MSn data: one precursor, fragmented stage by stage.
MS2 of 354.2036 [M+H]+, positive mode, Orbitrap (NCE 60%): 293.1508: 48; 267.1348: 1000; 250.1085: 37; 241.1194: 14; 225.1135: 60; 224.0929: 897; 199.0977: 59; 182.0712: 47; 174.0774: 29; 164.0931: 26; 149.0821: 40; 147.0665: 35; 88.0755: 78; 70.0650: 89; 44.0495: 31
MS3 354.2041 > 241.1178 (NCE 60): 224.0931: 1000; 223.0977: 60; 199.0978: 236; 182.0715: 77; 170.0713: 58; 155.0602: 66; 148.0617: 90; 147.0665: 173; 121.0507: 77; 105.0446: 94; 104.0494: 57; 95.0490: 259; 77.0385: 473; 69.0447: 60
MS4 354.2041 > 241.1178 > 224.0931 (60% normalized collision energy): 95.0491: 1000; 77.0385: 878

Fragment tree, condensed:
C18H24N7O+ -(C6H11NO)-> C12H13N6+ -(H3N)-> C12H10N5+
FORMULA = C18H23N7O
SMILES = Cn1ncc2c(Nc3ccccc3)nc(N3CCN(CCO)CC3)nc21
